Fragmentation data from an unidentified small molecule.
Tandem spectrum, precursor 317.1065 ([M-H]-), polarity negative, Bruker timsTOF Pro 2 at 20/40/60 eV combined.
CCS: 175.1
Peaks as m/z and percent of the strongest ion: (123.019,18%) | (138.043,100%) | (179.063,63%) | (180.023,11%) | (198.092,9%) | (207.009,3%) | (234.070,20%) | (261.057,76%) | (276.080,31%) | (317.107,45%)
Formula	C17H19ClN2O2
Smiles	Cc1noc(C)c1NC(=O)C1(c2cccc(Cl)c2)CCCC1
